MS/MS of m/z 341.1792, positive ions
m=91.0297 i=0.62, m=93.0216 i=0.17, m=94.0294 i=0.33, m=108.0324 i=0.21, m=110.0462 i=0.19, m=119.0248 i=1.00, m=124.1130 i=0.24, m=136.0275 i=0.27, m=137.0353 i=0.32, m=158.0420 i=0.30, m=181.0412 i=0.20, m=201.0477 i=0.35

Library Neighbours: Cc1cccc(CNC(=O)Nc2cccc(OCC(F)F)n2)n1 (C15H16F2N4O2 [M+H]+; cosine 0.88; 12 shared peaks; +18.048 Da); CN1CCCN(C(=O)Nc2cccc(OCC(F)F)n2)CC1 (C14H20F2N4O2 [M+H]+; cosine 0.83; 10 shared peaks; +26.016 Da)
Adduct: [M+H]+
Neutral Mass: 340.1711
Formula: C16H22F2N4O2
Precursor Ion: C16H23F2N4O2+
Fragments: 201.0477 C8H7F2N2O2+; 158.0420 C7H6F2NO+; 137.0353 C6H5N2O2+
Smiles: n1c(NC(=O)NC2CCN(C3CC3)CC2)cccc1OCC(F)F
Instrument: Bruker timsTOF Pro 2
Collision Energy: 60 eV
Ccs: 175.2
